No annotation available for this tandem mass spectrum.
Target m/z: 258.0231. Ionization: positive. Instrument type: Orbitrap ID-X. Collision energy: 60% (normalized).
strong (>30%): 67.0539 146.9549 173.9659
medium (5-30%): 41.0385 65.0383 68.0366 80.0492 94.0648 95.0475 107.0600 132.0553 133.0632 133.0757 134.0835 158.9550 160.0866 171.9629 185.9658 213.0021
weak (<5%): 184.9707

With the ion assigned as [M+H]+, the free molecule has mass 258.0231 - 1.0073 = 257.0158.
Elemental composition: C9H12BrN3O, -2.1 ppm, RDBE 5.
MS2 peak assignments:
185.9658 C5H5BrN3+, loss of C4H8O
173.9659 C4H5BrN3+, loss of C5H8O
160.0866 C9H10N3+, loss of BrH3O
158.9550 C4H4BrN2+, loss of C5H9NO
133.0632 C7H7N3+, loss of C2H6BrO
132.0553 C7H6N3+, loss of C2H7BrO
95.0475 C4H5N3+, loss of C5H8BrO
67.0539 C5H7+, loss of C4H6BrN3O
65.0383 C5H5+, loss of C4H8BrN3O
Annotated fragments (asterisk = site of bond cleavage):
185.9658 *CNc1ncncc1Br
173.9659 *Nc1ncncc1Br
160.0866 *c1cncnc1NCC1(*)CCC1
158.9550 *c1ncncc1Br
The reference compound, OC1(CNc2ncncc2Br)CCC1, has the formula C9H12BrN3O.
